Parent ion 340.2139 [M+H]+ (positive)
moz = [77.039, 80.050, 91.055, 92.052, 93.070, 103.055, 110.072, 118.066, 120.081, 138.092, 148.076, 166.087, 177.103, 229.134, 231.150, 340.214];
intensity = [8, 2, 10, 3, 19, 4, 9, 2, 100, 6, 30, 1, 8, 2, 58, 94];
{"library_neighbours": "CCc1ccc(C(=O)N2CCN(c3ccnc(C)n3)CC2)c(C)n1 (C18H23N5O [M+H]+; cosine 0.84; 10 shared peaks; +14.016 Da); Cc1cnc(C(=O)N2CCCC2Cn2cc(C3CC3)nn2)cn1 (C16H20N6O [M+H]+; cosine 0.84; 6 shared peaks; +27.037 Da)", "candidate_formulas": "C19H25N5O (+2.1 ppm), C18H30ClN3O (-3.3 ppm), C19H33NS2 (+3.5 ppm), C18H29NO5 (+6.0 ppm), C14H31FN3O3P (-6.1 ppm); 21 CHNOPSFCl formulas within 10 ppm", "formula": "C19H25N5O", "precursor_ion": "C19H26N5O+", "fragments": "231.150 C14H19N2O+; 148.076 C9H10NO+; 120.081 C8H10N+", "smiles": "CC(C)c1ccc(C(=O)N2CCC(N(C)c3cccnn3)CC2)nc1", "instrument": "Bruker timsTOF Pro 2", "collision_energy": "stepped 20/40/60 eV", "ccs": "181.0"}
